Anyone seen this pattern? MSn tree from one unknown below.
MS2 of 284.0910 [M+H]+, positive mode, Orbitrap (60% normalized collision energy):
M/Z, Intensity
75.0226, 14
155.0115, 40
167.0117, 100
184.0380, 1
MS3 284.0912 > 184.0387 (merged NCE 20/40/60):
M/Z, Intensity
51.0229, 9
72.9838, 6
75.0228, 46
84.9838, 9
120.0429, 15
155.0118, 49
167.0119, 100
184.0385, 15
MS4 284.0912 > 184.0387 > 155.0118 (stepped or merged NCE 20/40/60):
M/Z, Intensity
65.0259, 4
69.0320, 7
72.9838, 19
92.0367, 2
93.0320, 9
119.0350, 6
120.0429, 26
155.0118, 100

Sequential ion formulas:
C11H15ClN5O2+ -(C5H8O2)-> C6H7ClN5+ -(CH3N)-> C5H4ClN4+
1. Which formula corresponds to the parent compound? C11H14ClN5O2
2. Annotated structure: CC(C)(C)OC(=O)NCc1nnc2ccc(Cl)nn12
